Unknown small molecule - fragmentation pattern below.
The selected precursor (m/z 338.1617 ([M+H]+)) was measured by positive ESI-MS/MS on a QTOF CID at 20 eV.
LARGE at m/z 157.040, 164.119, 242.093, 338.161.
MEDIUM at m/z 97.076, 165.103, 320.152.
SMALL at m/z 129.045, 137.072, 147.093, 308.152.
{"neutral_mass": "337.1539", "formula": "C18H19N5O2", "rdbe": "12", "groups": "amide, benzene ring, pyrazole", "smiles": "Cc1nn(C)cc1C1OCCC1NC(=O)c1ccc2nccnc2c1"}
